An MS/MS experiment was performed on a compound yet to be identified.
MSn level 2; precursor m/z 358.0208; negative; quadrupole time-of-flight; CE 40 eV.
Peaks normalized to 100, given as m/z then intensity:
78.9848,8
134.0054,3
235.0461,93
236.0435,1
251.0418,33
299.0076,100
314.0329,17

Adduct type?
[M-H]-
Can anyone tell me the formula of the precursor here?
C17H12NO4S2-
Which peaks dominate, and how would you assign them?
314.0329 C16H12NO2S2-, 299.0076 C15H9NO2S2-, 78.9848 CH3O2S-
Which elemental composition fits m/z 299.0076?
C15H9NO2S2-
Which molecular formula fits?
C17H13NO4S2
Number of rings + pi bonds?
12
Which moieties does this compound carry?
carboxylic acid; benzene ring; thiazole
State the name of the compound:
3-[4-(4-methanesulfonylphenyl)-1,3-thiazol-2-yl]benzoic acid
Structure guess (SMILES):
CS(=O)(=O)c1ccc(-c2csc(-c3cccc(C(=O)O)c3)n2)cc1
